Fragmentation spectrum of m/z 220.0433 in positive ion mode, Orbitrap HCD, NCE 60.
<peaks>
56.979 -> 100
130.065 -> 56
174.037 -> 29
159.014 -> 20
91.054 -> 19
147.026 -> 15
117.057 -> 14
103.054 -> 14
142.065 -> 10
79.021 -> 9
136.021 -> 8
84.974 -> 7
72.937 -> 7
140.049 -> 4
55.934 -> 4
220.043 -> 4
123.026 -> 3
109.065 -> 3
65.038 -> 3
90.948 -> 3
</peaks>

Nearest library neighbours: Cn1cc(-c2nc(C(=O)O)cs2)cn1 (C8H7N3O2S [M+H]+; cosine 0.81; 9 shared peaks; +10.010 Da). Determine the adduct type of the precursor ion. [M+H]+. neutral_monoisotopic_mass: 219.0354. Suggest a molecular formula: C11H9NO2S. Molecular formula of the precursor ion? C11H10NO2S+. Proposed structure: Cc1ccc(-c2nc(C(=O)O)cs2)cc1.
